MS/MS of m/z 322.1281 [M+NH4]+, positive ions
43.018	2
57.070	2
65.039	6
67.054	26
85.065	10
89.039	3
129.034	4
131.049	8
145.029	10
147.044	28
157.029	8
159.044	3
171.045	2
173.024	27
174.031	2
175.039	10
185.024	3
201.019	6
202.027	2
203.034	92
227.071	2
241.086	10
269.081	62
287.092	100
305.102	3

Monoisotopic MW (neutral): 304.0947. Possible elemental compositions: C10H17FN6S2 (+0.9 ppm), C16H16O6 (-1.4 ppm), C8H18ClFN4O5 (-2.3 ppm), C10H22Cl2N2O4 (-4.6 ppm); 27 CHNOPSFCl formulas within 5 ppm. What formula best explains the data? C16H16O6. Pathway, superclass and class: Shikimates and Phenylpropanoids / Coumarins. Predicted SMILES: CC(C)(O)C(O)COc1c2occc2cc2ccc(=O)oc12. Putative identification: Heraclenol. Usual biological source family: Rutaceae. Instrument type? Orbitrap ID-X. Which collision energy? stepped or merged NCE 15/20/60.
